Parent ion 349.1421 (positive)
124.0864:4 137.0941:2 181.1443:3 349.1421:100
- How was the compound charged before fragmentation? [M+H]+
- Which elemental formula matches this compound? C17H21ClN4O2
- Major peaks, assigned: 124.0864 C6H10N3+
- Annotation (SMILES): CCn1ccnc1N1CCN(C(=O)COc2ccc(Cl)cc2)CC1
- Instrument: Orbitrap ID-X
- Which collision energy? 20% (normalized)
